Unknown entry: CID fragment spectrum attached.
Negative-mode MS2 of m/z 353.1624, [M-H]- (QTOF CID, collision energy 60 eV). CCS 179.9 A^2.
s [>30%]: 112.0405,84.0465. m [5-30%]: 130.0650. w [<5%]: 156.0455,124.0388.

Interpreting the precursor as [M-H]- gives M = 353.1624 + 1.0073, i.e. 354.1697 Da.
Exam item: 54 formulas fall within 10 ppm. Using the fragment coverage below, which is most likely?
C12H22N10OS -0.6 ppm, 100%
C19H22N4O3 +1.4 ppm, 100%
C16H23FN4O4 -1.9 ppm, 100%
C17H27N2O4P -3.3 ppm, 100%
Fragment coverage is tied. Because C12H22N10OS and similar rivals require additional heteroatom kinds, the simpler C19H22N4O3 is chosen (+1.4 ppm; RDBE 11).
Which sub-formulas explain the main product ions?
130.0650 C9H8N-, loss of C10H13N3O3
112.0405 C5H6NO2-, loss of C14H15N3O
84.0465 C4H6NO-, loss of C15H15N3O2
Here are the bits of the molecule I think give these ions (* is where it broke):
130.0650 *Cc1ccccc1CC#N
Note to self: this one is C1(=O)CC(C(=O)NC)CN1C1CN(C(=O)Cc2ccccc2CC#N)C1, C19H22N4O3.
